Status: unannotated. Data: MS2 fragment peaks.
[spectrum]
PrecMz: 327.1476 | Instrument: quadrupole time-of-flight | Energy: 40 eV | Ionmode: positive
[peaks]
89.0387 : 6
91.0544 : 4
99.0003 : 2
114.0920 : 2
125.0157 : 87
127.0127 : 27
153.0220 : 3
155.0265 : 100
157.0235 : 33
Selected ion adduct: [M+H]+. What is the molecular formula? C16H23ClN2O3. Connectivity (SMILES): CNC(=O)C1(COC)CCCN1Cc1ccc(Cl)cc1OC.
